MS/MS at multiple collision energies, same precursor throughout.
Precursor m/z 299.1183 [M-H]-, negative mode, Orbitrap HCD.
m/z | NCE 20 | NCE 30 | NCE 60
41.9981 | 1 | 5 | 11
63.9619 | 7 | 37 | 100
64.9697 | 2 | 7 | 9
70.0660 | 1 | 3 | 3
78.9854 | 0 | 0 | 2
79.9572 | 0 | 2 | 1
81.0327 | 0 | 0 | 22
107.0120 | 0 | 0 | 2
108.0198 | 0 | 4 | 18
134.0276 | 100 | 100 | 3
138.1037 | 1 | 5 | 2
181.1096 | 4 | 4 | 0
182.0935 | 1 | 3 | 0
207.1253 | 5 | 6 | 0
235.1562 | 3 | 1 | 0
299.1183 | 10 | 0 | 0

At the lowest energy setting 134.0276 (C4H8NO2S-) is the base peak; at the highest, 63.9619 (O2S-) is.
What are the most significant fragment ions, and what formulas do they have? 134.0276 C4H8NO2S-; 108.0198 C4H2N3O-; 81.0327 C3H3N3-; 63.9619 O2S-; 41.9981 CNO-
What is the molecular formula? C12H20N4O3S
Proposed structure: CC(C)(C)n1cc(NC(=O)N2CCS(=O)(=O)CC2)cn1
